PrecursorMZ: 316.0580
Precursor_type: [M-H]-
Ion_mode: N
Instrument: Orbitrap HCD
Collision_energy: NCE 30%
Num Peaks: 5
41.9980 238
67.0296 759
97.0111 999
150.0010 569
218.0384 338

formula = C15H15N3OS2
smiles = Cc1csc(C(=O)NCC(c2ccsc2)n2cccn2)c1
